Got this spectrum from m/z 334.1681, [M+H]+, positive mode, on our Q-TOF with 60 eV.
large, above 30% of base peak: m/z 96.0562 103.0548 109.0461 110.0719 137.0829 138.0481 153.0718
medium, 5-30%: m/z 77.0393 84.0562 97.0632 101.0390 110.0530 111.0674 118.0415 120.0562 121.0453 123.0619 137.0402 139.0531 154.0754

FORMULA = C16H20FN5O2
FRAGMENTS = 153.0718 C9H10FO+, 109.0461 C7H6F+, 103.0548 C8H7+
SMILES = COc1ccc(CCNC(=O)C2Cn3c(C)nnc3CN2)cc1F
NAME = N-[2-(3-fluoro-4-methoxyphenyl)ethyl]-3-methyl-5H,6H,7H,8H-[1,2,4]triazolo[4,3-a]pyrazine-6-carboxamide
